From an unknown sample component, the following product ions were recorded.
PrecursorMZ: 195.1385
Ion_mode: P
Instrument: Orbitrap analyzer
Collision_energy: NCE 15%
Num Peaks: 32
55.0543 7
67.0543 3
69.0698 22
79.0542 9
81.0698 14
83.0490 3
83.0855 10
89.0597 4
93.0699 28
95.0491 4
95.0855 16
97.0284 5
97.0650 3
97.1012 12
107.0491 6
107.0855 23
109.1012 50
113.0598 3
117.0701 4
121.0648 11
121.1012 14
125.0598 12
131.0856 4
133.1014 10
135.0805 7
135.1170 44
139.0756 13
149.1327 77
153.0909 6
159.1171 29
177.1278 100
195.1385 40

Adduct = [M+H-H2O]+
Formula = C12H20O3
Smiles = CC(C)(O)CCCCCC1C=CC(=O)O1
Name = 5-(6-Methyl-6-hydroxyheptyl)furan-2(5H)-one
